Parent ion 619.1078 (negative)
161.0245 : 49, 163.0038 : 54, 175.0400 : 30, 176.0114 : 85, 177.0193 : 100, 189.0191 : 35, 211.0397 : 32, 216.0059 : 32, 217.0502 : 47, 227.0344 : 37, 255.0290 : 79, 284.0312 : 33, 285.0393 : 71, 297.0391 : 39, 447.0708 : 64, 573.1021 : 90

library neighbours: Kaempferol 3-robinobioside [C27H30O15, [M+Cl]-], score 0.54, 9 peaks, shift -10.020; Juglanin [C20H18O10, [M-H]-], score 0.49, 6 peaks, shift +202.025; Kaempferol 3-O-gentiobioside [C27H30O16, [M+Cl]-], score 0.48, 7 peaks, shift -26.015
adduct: [M+HCOO]-
formula: C30H22O12
precursor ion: C31H23O14-
fragments: 573.1021 C30H21O12-; 177.0193 C9H5O4-; 176.0114 C9H4O4-
neutral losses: CH2O2 (formic acid from the adduct) to 573.1021
rdbe: 20
class: 2-arylbenzofuran flavonoids
groups: lactone, phenol, alcohol, benzene ring
smiles: O=C1Oc2cc(O)c3c(c2C12c1c(O)cc(O)cc1OC2c1ccc(O)c(O)c1)OC(c1ccc(O)c(O)c1)C(O)C3
main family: Pinaceae
instrument: Orbitrap ID-X
collision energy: stepped or merged NCE 15/20/60
